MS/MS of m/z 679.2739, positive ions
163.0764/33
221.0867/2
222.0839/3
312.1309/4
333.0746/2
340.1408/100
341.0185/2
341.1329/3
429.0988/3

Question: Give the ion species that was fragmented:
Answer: [2M+H]+
Question: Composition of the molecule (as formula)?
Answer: C17H17N5O3
Question: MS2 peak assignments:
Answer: 340.1408 C17H18N5O3+; 163.0764 C10H11O2+
Question: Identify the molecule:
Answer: N-[(3,4-dihydro-2H-1,5-benzodioxepin-7-yl)methyl]-3-methyl-3H-[1,2,3]triazolo[4,5-b]pyridine-6-carboxamide
Question: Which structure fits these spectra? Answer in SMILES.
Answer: Cn1nnc2cc(C(=O)NCc3ccc4c(c3)OCCCO4)cnc21
Question: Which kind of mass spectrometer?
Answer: Bruker timsTOF Pro 2
Question: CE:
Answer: 40 eV
Question: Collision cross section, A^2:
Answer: 241.0
